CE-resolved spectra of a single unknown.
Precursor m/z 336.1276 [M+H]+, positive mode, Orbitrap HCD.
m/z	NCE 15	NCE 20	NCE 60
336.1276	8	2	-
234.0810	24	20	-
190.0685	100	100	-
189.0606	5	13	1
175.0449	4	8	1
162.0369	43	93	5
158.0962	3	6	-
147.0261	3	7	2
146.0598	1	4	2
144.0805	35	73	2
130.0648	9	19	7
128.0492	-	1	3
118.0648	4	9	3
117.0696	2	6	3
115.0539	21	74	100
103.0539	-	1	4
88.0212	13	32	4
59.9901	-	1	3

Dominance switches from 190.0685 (C11H12NS+) to 115.0539 (C9H7+) across the collision energy range.
MolecularFormula:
C18H17N5S
2D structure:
C(#Cc1ccccc1)CNCCSc1nnnn1-c1ccccc1
